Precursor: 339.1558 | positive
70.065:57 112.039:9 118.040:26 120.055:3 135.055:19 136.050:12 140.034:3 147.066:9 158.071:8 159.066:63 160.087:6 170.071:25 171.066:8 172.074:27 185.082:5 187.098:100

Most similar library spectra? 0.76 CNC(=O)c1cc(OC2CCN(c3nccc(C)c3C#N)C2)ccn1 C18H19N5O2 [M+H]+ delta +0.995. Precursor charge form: [M+H]+. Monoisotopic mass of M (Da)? 338.1491. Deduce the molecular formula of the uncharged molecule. C17H18N6O2. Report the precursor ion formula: C17H19N6O2+. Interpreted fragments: 187.098 C10H11N4+, 159.066 C8H7N4+, 70.065 C4H8N+. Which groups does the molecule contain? amide; pyridine; pyrrolidine; pyrimidine. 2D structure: CNC(=O)c1cc(OC2CCN(c3ncnc4[nH]ccc34)C2)ccn1. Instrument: Orbitrap ID-X. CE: NCE 60%.
